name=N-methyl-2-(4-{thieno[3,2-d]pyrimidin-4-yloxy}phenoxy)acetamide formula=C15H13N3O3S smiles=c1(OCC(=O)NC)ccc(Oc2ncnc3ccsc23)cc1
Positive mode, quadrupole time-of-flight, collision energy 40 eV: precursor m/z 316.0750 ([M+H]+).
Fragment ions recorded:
strong (>30%): 126.002 136.010 [C6H4N2S+] 244.031 [C12H8N2O2S+]
medium (5-30%): 98.007 120.046 [C7H6NO+] 153.012 [C6H5N2OS+] 187.033 191.082 216.036 [C11H8N2OS+] 257.039 [C13H9N2O2S+] 316.076 [C15H14N3O3S+]
weak (<5%): 135.002 [C6H3N2S+]
CCS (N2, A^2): 176.9
